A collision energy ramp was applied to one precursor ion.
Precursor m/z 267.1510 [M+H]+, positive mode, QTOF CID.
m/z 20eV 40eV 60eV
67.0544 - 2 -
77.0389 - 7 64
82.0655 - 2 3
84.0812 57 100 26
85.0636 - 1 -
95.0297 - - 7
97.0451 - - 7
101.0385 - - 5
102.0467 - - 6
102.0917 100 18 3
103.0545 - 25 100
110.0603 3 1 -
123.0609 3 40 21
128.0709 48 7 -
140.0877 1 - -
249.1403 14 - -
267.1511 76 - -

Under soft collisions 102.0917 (C5H12NO+) leads; under hard collisions 103.0545 (C8H7+) leads.
Question: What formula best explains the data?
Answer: C14H19FN2O2
Question: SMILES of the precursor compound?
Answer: O=C(NCCc1ccc(F)cc1)N1CCC(O)CC1
